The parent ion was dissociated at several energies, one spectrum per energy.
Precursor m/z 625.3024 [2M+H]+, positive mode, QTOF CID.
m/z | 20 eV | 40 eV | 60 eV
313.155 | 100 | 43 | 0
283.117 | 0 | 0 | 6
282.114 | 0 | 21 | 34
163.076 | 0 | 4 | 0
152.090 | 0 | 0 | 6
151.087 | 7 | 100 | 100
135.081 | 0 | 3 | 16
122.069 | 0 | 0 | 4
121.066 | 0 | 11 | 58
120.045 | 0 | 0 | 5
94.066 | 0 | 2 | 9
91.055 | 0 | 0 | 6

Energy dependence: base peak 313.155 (C18H21N2O3+) at low CE -> 151.087 (C8H11N2O+) at high CE.
What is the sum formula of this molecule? C18H20N2O3. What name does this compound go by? 3-[3-(2-methoxyphenyl)propanamido]-N-methylbenzamide. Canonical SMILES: CNC(=O)c1cccc(NC(=O)CCc2ccccc2OC)c1.
